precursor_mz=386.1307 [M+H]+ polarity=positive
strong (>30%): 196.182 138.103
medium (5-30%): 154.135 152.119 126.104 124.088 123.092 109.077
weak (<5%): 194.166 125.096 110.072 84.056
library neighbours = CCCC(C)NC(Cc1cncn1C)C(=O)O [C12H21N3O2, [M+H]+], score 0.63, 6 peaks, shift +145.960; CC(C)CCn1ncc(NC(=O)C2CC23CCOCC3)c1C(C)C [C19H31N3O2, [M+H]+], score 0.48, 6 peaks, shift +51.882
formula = C17H24ClN3O3S
smiles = CC(C)CCn1ncc(NS(=O)(=O)c2cccc(Cl)c2O)c1C(C)C
name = 3-chloro-2-hydroxy-N-[1-(3-methylbutyl)-5-(propan-2-yl)-1H-pyrazol-4-yl]benzene-1-sulfonamide
instrument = Bruker timsTOF Pro 2
collision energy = 40 eV
ccs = 190.8
